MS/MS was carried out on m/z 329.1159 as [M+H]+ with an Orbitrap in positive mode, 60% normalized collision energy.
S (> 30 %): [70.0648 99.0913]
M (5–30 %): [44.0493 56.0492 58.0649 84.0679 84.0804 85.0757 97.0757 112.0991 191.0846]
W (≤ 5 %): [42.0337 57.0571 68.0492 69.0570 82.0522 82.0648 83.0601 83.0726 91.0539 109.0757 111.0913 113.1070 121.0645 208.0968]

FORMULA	C14H20N2O5S
GROUPS	carboxylic acid, tertiary amine, sulfonamide, benzene ring, piperazine
SMILES	c1ccc(OCCN2CCN(S(C)(=O)=O)CC2)cc1C(=O)O
